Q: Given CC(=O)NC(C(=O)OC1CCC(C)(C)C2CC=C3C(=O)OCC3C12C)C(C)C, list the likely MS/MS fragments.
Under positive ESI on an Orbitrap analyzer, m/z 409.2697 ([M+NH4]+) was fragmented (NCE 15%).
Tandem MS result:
- DOMINANT (30-100%): 160.097; 233.154; 392.244
- INTERMEDIATE (5-30%): 114.092; 142.087
- MINOR (0-5%): 118.087; 409.270
